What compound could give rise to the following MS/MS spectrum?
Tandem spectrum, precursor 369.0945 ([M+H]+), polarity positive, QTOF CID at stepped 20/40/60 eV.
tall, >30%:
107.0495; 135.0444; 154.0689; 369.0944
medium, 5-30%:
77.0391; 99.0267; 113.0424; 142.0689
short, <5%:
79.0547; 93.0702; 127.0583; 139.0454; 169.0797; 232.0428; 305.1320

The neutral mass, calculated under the [M+H]+ assumption, is 369.0945 - 1.0073 = 368.0872 Da.
10 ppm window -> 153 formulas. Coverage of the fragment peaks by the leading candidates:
C15H18FN4O2PS 0.0 ppm, 99%
C14H14F2N6O2S +1.4 ppm, 100%
C16H20N2O4S2 +2.1 ppm, 100%
Tie-break: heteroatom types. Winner C16H20N2O4S2 (+2.1 ppm, RDBE 8); runner-up C14H14F2N6O2S needs more element kinds.
Breaking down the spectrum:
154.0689 C8H12NS+, loss of C8H9NO4S
142.0689 C7H12NS+, loss of C9H9NO4S
135.0444 C8H7O2+, loss of C8H14N2O2S2
113.0424 C6H9S+, loss of C10H12N2O4S
107.0495 C7H7O+, loss of C9H14N2O3S2
79.0547 C6H7+, loss of C10H14N2O4S2
77.0391 C6H5+, loss of C10H16N2O4S2; phenyl
Product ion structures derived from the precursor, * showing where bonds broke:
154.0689 *Cc1nc(C(C)(C)C)cs1
142.0689 *c1nc(C(C)(C)C)cs1
135.0444 *Cc1ccc(C(=O)O)cc1
107.0495 *C(=O)c1ccc(*)cc1
It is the C16H20N2O4S2 compound drawn as CC(C)(C)c1csc(CNS(=O)(=O)Cc2ccc(C(=O)O)cc2)n1.
